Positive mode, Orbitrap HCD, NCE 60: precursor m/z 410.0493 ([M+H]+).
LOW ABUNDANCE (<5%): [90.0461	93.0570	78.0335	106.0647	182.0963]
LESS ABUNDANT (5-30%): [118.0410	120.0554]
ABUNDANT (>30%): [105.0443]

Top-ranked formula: C20H16BrN3O2. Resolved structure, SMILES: O=C(NN=Cc1ccncc1)c1ccc(COc2ccccc2Br)cc1.
